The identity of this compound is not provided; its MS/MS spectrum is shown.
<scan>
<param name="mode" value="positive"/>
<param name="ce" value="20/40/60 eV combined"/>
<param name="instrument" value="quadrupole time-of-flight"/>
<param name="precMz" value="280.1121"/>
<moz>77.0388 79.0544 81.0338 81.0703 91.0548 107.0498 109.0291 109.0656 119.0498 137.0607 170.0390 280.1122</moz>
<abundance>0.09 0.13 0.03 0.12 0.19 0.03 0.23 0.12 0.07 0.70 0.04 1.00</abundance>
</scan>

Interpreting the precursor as [M+H]+ gives M = 280.1121 - 1.0073, i.e. 279.1048 Da.
Mass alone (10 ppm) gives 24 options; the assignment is C13H17N3O2S, error +2.4 ppm, RDBE 7.
Annotated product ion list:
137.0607 C8H9O2+, loss of C5H9N3S
119.0498 C8H7O+, loss of C5H11N3OS
109.0656 C7H9O+, loss of C6H9N3OS
91.0548 C7H7+, loss of C6H11N3O2S
81.0703 C6H9+, loss of C7H9N3O2S
79.0544 C6H7+, loss of C7H11N3O2S
77.0388 C6H5+, loss of C7H13N3O2S
Fragment-to-structure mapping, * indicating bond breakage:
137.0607 *C(=O)c1occc1C(C)C
109.0656 *c1occc1C(C)C
These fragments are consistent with 3-(propan-2-yl)-N-[5-(propan-2-yl)-1,3,4-thiadiazol-2-yl]furan-2-carboxamide, C13H17N3O2S (CC(C)c1nnc(NC(=O)c2occc2C(C)C)s1).
